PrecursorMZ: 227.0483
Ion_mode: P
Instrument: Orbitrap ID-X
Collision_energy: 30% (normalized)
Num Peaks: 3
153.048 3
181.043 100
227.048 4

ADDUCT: [M+H]+
CANDIDATE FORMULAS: C7H12F2N2S2 (+0.1 ppm), C9H10N2O3S (-0.8 ppm), C12H6F4 (+2.0 ppm), C6H8F2N2O5 (+4.0 ppm); 11 CHNOPSFCl formulas within 5 ppm
FORMULA: C9H10N2O3S
PRECURSOR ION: C9H11N2O3S+
FRAGMENTS: 181.043 C8H9N2OS+
SMILES: O=C(O)Cc1csc(N2CCCC2=O)n1
